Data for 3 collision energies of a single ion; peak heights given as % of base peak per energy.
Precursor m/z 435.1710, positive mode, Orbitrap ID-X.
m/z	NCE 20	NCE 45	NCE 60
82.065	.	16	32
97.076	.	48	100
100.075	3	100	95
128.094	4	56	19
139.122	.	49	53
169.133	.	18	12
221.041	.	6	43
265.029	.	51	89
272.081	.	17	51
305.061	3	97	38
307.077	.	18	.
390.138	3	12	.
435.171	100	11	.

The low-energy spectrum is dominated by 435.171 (C23H26F3N2OS+), the high-energy spectrum by 97.076 (C5H9N2+).
{"adduct": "[M+H]+", "formula": "C23H25F3N2OS", "name": "Flupenthixol", "smiles": "OCCN1CCN(CCC=C2c3ccccc3Sc3ccc(C(F)(F)F)cc32)CC1"}
